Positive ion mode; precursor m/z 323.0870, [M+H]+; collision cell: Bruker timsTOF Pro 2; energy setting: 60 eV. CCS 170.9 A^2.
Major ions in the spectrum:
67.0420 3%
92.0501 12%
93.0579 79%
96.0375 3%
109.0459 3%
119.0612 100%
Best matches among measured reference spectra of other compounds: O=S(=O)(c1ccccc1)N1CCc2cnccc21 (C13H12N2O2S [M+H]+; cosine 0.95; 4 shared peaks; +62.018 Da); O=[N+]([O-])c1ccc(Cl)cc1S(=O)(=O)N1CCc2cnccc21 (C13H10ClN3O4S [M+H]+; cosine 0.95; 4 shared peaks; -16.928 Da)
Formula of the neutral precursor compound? C15H15FN2O3S
Fragment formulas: 96.0375 C6H5F+
Characteristic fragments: 109.0459 = fluorobenzyl
Report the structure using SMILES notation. COc1ccc(S(=O)(=O)N2CCc3cnccc32)c(C)c1F
